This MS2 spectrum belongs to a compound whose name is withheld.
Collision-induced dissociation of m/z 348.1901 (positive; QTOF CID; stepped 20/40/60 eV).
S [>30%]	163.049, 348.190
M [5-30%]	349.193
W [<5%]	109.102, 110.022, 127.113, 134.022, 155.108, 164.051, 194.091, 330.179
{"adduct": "[M+H]+", "neutral_mass": "347.1821", "formula": "C16H24F3N3O2", "groups": "amide; pyrazole; trifluoromethyl", "smiles": "CC(C)C1OCCCC1C(=O)N(C)Cc1cn(C)nc1C(F)(F)F", "name": "N-methyl-N-{[1-methyl-3-(trifluoromethyl)-1H-pyrazol-4-yl]methyl}-2-(propan-2-yl)oxane-3-carboxamide"}
